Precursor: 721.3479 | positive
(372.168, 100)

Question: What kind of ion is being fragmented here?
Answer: [2M+Na]+
Question: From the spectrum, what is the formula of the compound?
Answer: C21H23N3O2
Question: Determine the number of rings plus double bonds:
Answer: 12
Question: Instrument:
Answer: Bruker timsTOF Pro 2
Question: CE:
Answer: 40 eV
Question: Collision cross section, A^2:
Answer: 260.5
